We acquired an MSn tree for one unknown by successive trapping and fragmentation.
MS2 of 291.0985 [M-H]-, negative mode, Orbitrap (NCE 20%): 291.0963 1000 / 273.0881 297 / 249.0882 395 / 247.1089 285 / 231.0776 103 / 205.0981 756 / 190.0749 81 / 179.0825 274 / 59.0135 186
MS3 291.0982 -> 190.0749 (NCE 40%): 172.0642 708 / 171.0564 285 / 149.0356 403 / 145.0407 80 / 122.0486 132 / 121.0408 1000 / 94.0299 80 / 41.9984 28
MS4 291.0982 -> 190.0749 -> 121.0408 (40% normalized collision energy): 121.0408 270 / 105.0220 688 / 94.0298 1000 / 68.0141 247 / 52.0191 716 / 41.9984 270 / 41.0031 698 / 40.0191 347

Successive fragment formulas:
C14H15N2O5- -(C4H5O3)-> C10H10N2O2-
{"formula": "C14H16N2O5", "smiles": "N(C(C)=O)c1ccc(OC)cc1NC(=O)C1CC1C(=O)O"}
